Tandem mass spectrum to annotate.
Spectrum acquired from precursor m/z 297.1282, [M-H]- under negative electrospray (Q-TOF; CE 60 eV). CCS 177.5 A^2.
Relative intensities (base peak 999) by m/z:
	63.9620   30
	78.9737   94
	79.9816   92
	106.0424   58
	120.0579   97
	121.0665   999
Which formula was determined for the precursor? C14H21N2O3S-. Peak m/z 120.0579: C8H8O-. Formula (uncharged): C14H22N2O3S. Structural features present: tertiary amine, sulfonamide, benzene ring, pyrrolidine. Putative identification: 1-[2-(3,5-dimethylphenoxy)ethyl]pyrrolidine-3-sulfonamide. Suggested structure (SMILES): Cc1cc(C)cc(OCCN2CCC(S(N)(=O)=O)C2)c1.
